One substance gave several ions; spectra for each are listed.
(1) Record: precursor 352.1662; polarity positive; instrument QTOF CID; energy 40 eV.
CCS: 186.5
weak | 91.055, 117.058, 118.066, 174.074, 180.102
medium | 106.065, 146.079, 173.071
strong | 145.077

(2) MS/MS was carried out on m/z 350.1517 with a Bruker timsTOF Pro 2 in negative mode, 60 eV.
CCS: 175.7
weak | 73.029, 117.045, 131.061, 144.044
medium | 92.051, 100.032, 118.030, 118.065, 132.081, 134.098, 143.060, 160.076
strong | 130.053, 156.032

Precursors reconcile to 351.1589 from 352.1662 as [M+H]+, 351.1590 from 350.1517 as [M-H]-.
Q: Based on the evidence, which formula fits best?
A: C20H21N3O3
Q: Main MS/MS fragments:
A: from the [M+H]+ precursor, 173.071 C10H9N2O+; 145.077 C9H9N2+; 118.066 C8H8N+; 106.065 C7H8N+
Q: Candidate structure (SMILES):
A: CC(Cc1ccc(NC(=O)Cc2nn(C)c3ccccc23)cc1)C(=O)O
Q: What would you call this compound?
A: 2-methyl-3-{4-[2-(1-methyl-1H-indazol-3-yl)acetamido]phenyl}propanoic acid
